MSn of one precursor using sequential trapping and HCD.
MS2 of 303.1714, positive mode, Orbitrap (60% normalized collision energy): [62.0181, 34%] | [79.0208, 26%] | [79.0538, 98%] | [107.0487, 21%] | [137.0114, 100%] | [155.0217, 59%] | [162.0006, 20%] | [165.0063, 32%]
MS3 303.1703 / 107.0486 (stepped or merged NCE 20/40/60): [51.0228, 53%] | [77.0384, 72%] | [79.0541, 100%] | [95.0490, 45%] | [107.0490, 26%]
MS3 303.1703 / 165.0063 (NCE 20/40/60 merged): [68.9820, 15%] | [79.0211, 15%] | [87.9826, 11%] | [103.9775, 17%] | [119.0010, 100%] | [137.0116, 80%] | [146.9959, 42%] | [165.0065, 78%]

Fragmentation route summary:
C17H23N2O3+, minus C10H16N2O2 gives C7H7O+
Q: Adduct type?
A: [M+H]+
Q: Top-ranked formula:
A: C17H22N2O3
Q: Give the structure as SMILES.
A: N(CCC(O)c1ccoc1)C(=O)NCCCc1ccccc1
